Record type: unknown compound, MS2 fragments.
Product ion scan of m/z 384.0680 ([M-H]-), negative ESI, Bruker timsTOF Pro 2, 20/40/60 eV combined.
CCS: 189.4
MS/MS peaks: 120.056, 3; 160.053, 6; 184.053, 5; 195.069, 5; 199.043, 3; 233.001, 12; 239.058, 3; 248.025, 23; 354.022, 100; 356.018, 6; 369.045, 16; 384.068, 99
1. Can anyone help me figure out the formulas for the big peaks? 369.045 C16H16ClNO5S-; 354.022 C15H13ClNO5S-; 160.053 C7H11ClNO-
2. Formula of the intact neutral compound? C17H20ClNO5S
3. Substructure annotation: methoxy; aniline nitrogen; sulfonamide; benzene ring; aryl chloride
4. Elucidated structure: CCc1cc(S(=O)(=O)Nc2cc(OC)c(Cl)cc2OC)ccc1OC
5. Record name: N-(4-chloro-2,5-dimethoxyphenyl)-3-ethyl-4-methoxybenzene-1-sulfonamide
